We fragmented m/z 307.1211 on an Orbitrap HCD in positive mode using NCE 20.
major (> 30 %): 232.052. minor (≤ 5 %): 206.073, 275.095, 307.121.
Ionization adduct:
[M+H]+
Neutral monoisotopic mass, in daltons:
306.1135
So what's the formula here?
C16H19ClN2O2
What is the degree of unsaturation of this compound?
8
Proposed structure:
CCn1cc(-c2ccc(Cl)cc2)cc1C(=O)NCCOC
